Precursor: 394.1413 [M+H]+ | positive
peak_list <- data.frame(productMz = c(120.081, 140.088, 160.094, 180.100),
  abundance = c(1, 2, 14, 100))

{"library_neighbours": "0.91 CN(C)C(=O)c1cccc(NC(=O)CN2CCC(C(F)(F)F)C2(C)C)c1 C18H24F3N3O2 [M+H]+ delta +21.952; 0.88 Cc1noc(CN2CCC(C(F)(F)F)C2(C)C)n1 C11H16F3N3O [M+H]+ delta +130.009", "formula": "C16H22F3N3O3S", "precursor_ion": "C16H23F3N3O3S+", "fragments": "180.100 C8H13F3N+; 160.094 C8H12F2N+", "groups": "amide; tertiary amine; sulfonamide; benzene ring; pyrrolidine; trifluoromethyl", "smiles": "CC1(C)C(C(F)(F)F)CCN1CCC(=O)Nc1cccc(S(N)(=O)=O)c1", "name": "3-[2,2-dimethyl-3-(trifluoromethyl)pyrrolidin-1-yl]-N-(3-sulfamoylphenyl)propanamide", "instrument": "Bruker timsTOF Pro 2", "collision_energy": "40 eV", "ccs": "192.7"}
